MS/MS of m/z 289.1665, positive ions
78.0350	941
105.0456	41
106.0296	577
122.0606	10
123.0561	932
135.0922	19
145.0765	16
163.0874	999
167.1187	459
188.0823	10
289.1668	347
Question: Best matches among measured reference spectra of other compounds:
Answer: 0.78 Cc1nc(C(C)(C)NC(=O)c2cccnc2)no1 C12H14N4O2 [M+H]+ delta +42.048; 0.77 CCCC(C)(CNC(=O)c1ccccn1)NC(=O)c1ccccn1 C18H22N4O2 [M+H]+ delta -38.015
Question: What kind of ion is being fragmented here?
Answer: [M+H]+
Question: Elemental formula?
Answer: C15H20N4O2
Question: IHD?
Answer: 8
Question: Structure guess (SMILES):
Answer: CC(C)(C)c1nc(C(C)(C)NC(=O)c2ccccn2)no1
Question: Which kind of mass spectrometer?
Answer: Bruker timsTOF Pro 2
Question: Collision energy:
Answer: stepped 20/40/60 eV
Question: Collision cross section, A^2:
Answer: 169.7
